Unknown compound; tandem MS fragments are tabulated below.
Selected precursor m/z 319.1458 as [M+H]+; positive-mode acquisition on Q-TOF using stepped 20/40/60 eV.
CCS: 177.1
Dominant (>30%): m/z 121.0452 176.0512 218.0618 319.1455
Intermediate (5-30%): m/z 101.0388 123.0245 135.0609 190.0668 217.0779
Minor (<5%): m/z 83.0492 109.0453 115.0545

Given [M+H]+, one obtains M = 319.1458 - 1.0073 = 318.1385 Da.
10 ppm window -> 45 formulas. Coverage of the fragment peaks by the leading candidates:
C17H19FN2O3 +1.7 ppm, 100%
C11H20FN6O2P +5.0 ppm, 75%
C10H16F2N8O2 +6.6 ppm, 78%
Formula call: C17H19FN2O3 | +1.7 ppm | RDBE 9
Main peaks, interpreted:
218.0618 C12H9FNO2+, loss of C5H11NO
217.0779 C12H10FN2O+, loss of C5H10O2
190.0668 C11H9FNO+, loss of C6H11NO2
176.0512 C10H7FNO+, loss of C7H13NO2
Result: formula C17H19FN2O3, SMILES O=C(CCc1ncc(-c2ccccc2F)o1)NCC1CCOC1
Stereochemistry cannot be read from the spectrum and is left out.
